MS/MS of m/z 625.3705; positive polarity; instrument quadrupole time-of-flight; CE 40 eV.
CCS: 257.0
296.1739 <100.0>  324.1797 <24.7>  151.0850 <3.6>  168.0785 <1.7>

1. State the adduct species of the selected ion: [2M+Na]+
2. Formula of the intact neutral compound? C16H23N5O
3. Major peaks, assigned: 324.1797 C16H23N5NaO+
4. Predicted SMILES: Cc1cc(C)c(NC(=O)Cn2nnnc2C(C)(C)C)c(C)c1
